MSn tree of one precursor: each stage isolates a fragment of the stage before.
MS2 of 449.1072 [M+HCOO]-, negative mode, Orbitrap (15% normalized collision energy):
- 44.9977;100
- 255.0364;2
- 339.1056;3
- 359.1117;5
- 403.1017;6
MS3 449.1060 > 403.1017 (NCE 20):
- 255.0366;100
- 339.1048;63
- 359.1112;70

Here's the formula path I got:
C20H16F3N4O5- -(CH2O2)-> C19H14F3N4O3-
1. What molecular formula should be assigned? C19H15F3N4O3
2. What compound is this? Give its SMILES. NC1CCN(c2nc3c(cc2F)c(=O)c(C(=O)O)cn3-c2ccc(F)cc2F)C1
3. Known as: Tosufloxacin
